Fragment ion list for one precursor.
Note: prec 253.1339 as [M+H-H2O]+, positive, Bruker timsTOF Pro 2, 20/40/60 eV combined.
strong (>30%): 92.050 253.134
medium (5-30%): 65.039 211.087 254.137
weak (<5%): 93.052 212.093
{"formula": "C16H18N2O2", "smiles": "CC(C)Oc1ccc(C(=O)NCc2ccccn2)cc1"}
